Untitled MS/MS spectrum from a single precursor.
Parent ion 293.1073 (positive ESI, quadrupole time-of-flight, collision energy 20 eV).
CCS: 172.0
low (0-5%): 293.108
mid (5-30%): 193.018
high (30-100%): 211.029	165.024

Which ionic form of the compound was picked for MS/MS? [M+H]+. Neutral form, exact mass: 292.0994. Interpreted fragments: 211.029 C7H7N4O2S+; 193.018 C7H5N4OS+; 165.024 C6H5N4S+. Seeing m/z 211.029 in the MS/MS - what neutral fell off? C6H10. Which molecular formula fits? C13H16N4O2S. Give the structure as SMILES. C1CCCCC1OC(=O)Cc1csc(-c2nnc[nH]2)n1.
